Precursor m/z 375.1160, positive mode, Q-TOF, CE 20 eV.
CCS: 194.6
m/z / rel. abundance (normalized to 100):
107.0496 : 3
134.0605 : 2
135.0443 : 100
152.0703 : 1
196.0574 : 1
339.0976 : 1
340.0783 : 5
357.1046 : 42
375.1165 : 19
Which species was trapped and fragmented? [M+H]+. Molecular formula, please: C19H16F2N2O4. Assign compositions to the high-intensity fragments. 357.1046 C19H15F2N2O3+, 340.0783 C19H12F2NO3+, 135.0443 C8H7O2+. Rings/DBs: 12. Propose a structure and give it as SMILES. O=C(O)c1ccc(CNC(=O)C2CCN(c3ccc(F)c(F)c3)C2=O)cc1.
